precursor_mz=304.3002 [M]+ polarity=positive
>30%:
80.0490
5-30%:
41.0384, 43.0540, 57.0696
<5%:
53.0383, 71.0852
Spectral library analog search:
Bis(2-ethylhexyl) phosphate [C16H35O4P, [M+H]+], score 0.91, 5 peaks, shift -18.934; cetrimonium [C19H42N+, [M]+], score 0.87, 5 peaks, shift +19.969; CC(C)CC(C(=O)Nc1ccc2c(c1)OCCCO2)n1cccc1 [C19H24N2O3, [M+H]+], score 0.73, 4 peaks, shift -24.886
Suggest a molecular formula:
C21H38N+
Formula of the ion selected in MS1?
C21H38N+
Fragmentation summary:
80.0490 C5H6N+, 57.0696 C4H9+, 43.0540 C3H7+, 41.0384 C3H5+
Output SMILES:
CCCCCCCCCCCCCCCC[n+]1ccccc1
Compound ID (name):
Cetylpyridinium
MS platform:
Orbitrap ID-X
Which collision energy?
NCE 60%
